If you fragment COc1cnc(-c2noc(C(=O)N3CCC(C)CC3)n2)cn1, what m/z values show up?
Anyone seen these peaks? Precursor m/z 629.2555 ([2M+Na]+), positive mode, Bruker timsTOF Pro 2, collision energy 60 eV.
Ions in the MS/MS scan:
msms:
  326.123: 100
  233.139: 76
  126.090: 10
  83.087: 8
  164.059: 6
